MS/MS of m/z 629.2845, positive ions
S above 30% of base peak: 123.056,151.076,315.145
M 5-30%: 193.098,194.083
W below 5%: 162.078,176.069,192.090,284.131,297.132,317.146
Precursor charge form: [2M+H]+. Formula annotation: C16H18N4O3. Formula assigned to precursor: C32H37N8O6+. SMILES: CCc1cc(-c2nc(Cc3ccc(OC)c(OC)c3)no2)n[nH]1. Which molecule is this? 3-[(3,4-dimethoxyphenyl)methyl]-5-(5-ethyl-1H-pyrazol-3-yl)-1,2,4-oxadiazole. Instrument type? Bruker timsTOF Pro 2. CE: 20/40/60 eV combined. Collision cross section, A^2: 247.9.
